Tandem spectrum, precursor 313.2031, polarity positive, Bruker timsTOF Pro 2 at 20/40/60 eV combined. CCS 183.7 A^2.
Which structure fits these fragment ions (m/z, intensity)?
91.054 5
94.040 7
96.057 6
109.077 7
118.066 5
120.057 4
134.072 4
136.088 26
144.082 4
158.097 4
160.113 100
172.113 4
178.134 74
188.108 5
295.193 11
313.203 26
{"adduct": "[M+H]+", "formula": "C18H24N4O", "fragments": "295.193 C18H23N4+, 178.134 C10H16N3+, 160.113 C11H14N+, 136.088 C7H10N3+, 94.040 C4H4N3+", "neutral_losses": "H2O (water) to 295.193", "smiles": "CCCn1cc(NC2CCCN(c3ccc(C)cc3)C2=O)cn1"}
